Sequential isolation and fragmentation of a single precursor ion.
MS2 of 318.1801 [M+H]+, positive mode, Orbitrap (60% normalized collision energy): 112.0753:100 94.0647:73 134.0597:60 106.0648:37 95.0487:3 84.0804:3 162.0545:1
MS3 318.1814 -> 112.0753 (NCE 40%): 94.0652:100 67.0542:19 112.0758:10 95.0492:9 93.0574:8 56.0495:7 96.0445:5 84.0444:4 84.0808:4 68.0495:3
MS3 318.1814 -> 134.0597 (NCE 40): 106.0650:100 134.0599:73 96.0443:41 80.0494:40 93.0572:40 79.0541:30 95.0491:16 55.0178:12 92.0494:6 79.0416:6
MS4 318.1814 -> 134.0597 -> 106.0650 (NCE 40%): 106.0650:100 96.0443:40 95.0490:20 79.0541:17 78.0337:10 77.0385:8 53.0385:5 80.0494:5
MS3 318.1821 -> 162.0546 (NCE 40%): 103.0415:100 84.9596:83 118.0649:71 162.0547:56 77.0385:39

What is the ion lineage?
C17H24N3O3+ -(C11H14N2O2)-> C6H10NO+
C17H24N3O3+ -(C9H16N2O2)-> C8H8NO+ -(CO)-> C7H8N+
C17H24N3O3+ -(C8H16N2O)-> C9H8NO2+
Formula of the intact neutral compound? C17H23N3O3. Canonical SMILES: CN(C)C(=O)C1CC2OCCC2N1C(=O)CCc1cccnc1. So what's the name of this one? (3aS,6aS)-N,N-dimethyl-4-[3-(pyridin-3-yl)propanoyl]-hexahydro-2H-furo[3,2-b]pyrrole-5-carboxamide.
